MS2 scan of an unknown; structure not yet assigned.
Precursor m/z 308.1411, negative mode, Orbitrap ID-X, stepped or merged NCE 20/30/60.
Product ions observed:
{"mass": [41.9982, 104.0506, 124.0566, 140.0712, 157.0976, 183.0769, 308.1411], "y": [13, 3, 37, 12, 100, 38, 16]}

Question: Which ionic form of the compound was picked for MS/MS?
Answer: [M-H]-
Question: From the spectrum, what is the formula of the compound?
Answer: C15H20FN3O3
Question: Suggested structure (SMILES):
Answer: Cc1cc(F)cc(NC(=O)NC2CCN(CC(=O)O)CC2)c1
